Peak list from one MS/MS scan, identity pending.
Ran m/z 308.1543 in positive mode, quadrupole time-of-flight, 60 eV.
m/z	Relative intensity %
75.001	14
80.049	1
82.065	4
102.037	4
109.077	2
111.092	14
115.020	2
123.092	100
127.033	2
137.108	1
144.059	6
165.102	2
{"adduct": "[M+H]+", "formula": "C14H21N5OS", "smiles": "C(C)Cc1nnc(NC(=O)CCc2c(C)nn(C)c2C)s1"}
